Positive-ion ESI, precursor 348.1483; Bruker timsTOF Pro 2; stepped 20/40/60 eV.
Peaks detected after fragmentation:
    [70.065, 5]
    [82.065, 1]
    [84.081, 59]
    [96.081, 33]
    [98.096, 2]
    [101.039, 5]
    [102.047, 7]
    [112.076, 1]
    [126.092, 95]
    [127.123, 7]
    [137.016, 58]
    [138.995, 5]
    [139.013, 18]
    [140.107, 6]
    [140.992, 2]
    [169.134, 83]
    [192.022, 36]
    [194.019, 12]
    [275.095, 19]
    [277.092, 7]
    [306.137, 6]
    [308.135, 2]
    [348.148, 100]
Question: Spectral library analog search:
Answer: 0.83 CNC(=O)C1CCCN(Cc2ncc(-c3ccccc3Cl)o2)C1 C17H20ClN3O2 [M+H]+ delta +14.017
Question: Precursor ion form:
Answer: [M+H]+
Question: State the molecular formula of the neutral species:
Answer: C18H22ClN3O2
Question: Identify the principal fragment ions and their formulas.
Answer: 275.095 C15H16ClN2O+; 192.022 C10H7ClNO+; 169.134 C9H17N2O+; 140.107 C8H14NO+; 127.123 C7H15N2+; 126.092 C7H12NO+; 96.081 C6H10N+; 84.081 C5H10N+
Question: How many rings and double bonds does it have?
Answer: 9
Question: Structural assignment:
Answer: CC(=O)N(C)C1CCN(Cc2ncc(-c3ccccc3Cl)o2)CC1
